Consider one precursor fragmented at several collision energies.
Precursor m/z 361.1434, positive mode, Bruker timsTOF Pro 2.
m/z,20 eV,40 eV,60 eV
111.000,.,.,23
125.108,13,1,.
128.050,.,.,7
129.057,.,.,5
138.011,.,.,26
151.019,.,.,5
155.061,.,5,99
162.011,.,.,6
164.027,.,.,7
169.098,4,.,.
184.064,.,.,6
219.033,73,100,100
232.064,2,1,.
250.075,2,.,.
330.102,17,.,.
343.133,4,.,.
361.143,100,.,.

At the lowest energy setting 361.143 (C18H22ClN4O2+) is the base peak; at the highest, 219.033 (C11H8ClN2O+) is.
Name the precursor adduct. [M+H]+. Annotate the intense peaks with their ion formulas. 330.102 C17H17ClN3O2+, 219.033 C11H8ClN2O+, 155.061 C10H7N2+, 125.108 C7H13N2+, 111.000 C6H4Cl+. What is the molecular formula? C18H21ClN4O2. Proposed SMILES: CNC(=O)C1CCCN(C(=O)c2nn(-c3ccccc3Cl)cc2C)C1.
